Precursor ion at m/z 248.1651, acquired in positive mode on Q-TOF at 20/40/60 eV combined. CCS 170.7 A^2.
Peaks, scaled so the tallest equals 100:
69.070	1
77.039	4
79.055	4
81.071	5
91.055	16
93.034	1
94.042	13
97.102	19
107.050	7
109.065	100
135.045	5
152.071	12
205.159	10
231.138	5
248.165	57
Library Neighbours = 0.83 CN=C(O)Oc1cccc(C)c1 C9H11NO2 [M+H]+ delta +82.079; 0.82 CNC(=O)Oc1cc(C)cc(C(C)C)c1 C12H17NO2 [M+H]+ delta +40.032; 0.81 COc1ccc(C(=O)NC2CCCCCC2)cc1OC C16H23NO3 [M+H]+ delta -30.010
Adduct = [M+H]+
Candidate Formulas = C8H21N7S (-0.4 ppm), C12H22FNO3 (-2.2 ppm), C15H21NO2 (+2.4 ppm), C10H22ClN5 (+5.9 ppm), C8H18FN7O (+8.6 ppm)
Formula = C15H21NO2
Precursor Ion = C15H22NO2+
Neutral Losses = H3N (ammonia) to 231.138, CHNO (isocyanic acid) to 205.159
Diagnostic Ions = 77.039 = phenyl
Rdbe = 6
Smiles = c1cc(C)c(OCCC2CCCC2)cc1C(N)=O
